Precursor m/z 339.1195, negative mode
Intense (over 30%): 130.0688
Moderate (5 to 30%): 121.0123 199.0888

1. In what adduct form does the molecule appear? [M-H]-
2. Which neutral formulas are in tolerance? C11H25ClN6S2 (-0.8 ppm), C24H17FO (+1.3 ppm), C16H21FN2O3S (+3.2 ppm), C16H24N2O2S2 (-3.4 ppm), C9H22ClN8O2P (-7.1 ppm); 68 CHNOPSFCl formulas within 10 ppm
3. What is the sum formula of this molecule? C16H24N2O2S2
4. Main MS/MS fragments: 130.0688 C6H12NS-, 121.0123 C7H5S-
5. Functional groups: urea; thioether; benzene ring
6. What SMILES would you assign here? CC1(C)CN(C(=O)NCCS(=O)Cc2ccccc2)CCS1
7. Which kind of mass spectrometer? Bruker timsTOF Pro 2
8. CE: 40 eV
9. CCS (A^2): 182.1
